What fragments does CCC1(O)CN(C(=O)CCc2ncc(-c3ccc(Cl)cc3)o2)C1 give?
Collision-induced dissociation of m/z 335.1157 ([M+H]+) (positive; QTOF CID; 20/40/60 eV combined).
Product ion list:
FAINT: m/z 101.039 116.062 138.997 151.031 206.037 [C11H9ClNO+]
MODERATE: m/z 102.047
INTENSE: m/z 137.016 192.022 [C10H7ClNO+] 234.033 [C12H9ClNO2+] 335.117 [C17H20ClN2O3+]
Ion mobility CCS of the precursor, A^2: 185.3
